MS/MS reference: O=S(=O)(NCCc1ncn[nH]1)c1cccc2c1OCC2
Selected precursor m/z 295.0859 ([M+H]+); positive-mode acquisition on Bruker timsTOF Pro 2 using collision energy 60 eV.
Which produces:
91.055 100 C7H7+
65.039 9 C5H5+
119.050 6 C8H7O+
118.042 6
77.039 6 C6H5+
96.056 5 C4H6N3+
79.055 5 C6H7+
107.049 4 C7H7O+
83.048 4
Ion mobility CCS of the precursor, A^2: 167.6
